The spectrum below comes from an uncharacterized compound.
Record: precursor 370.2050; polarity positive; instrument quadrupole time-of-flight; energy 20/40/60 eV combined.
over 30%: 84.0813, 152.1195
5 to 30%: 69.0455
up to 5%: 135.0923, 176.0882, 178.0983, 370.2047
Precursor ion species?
[M+H]+
Based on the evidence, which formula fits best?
C20H24FN5O
Substance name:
N-[2-(6-fluoro-1-methyl-1H-indol-3-yl)ethyl]-2-(1H-imidazol-2-yl)piperidine-1-carboxamide
Structural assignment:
Cn1cc(CCNC(=O)N2CCCCC2c2ncc[nH]2)c2ccc(F)cc21
